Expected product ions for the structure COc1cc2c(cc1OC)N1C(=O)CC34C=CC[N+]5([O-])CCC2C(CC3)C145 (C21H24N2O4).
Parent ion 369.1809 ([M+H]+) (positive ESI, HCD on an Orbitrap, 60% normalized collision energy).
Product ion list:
strong (>30%): 295.1447 337.1549 351.1704 352.1784
medium (5-30%): 131.0727 158.0962 190.0862 241.1098 242.1176 255.1248 294.1482 309.1600
